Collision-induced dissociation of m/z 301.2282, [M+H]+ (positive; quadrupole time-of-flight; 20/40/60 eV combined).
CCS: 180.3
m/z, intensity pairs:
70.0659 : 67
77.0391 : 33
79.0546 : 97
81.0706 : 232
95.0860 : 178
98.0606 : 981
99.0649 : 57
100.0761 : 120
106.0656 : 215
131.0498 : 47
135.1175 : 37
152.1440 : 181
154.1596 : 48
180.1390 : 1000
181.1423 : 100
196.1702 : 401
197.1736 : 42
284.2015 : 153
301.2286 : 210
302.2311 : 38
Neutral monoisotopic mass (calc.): 300.2202. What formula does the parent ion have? C19H29N2O+. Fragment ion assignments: 196.1702 C12H22NO+, 180.1390 C11H18NO+, 106.0656 C7H8N+, 98.0606 C5H8NO+, 81.0706 C6H9+. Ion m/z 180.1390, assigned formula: C11H18NO+. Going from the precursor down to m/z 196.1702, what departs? C7H7N. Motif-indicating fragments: 70.0659 = pyrrolinium (proline/pyrrolidine immonium). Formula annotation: C19H28N2O. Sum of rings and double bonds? 7. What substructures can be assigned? amide; primary amine; benzene ring; pyrrolidine. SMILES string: NC(CC(=O)N1CCCC1CC1CCCC1)c1ccccc1.
